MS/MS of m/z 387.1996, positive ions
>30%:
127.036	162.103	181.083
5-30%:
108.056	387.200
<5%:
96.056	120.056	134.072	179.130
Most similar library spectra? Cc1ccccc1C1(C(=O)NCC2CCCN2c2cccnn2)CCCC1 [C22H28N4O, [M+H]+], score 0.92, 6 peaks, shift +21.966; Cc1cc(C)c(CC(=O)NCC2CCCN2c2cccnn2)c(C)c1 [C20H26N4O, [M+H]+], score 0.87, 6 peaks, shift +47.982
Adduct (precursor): [M+H]+
Neutral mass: 386.1918
What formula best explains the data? C21H24F2N4O
Structure, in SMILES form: C(NC(=O)C1(c2cc(F)cc(F)c2)CCCC1)C1CCCN1c1cccnn1
Instrument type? Bruker timsTOF Pro 2
Collision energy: 40 eV
CCS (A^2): 193.2
